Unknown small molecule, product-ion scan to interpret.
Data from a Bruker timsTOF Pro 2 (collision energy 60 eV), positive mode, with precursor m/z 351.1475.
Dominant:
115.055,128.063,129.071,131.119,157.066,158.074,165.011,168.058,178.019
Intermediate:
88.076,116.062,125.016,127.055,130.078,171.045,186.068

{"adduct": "[M+H]+", "formula": "C18H23ClN2O3", "smiles": "O=C(C1CC12CCOc1ccc(Cl)cc12)N1CCN(CCO)CC1"}
